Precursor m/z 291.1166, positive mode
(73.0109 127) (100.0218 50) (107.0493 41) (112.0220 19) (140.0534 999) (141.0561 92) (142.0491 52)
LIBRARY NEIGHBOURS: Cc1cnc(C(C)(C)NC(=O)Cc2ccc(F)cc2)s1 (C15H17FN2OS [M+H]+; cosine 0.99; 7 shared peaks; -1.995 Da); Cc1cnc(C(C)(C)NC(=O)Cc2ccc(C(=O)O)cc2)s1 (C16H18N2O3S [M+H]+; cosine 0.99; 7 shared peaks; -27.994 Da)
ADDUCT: [M+H]+
FORMULA: C15H18N2O2S
PRECURSOR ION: C15H19N2O2S+
FRAGMENTS: 140.0534 C7H10NS+, 107.0493 C7H7O+, 100.0218 C4H6NS+
GROUPS: amide, phenol, benzene ring, thiazole
SMILES: Cc1cnc(C(C)(C)NC(=O)Cc2cccc(O)c2)s1
NAME: 2-(3-hydroxyphenyl)-N-[2-(5-methyl-1,3-thiazol-2-yl)propan-2-yl]acetamide
INSTRUMENT: Bruker timsTOF Pro 2
COLLISION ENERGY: 40 eV
CCS: 167.2
